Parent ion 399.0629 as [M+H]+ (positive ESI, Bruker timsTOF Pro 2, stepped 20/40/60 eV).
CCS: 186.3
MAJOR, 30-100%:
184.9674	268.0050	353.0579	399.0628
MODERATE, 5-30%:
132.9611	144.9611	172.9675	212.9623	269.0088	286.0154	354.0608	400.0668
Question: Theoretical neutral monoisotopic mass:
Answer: 398.0549
Question: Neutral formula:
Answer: C16H16Cl2N4O4
Question: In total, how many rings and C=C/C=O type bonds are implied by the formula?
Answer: 10
Question: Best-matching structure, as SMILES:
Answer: CCc1nc(C(=O)N2CCOCC2C(=O)O)nn1-c1c(Cl)cccc1Cl
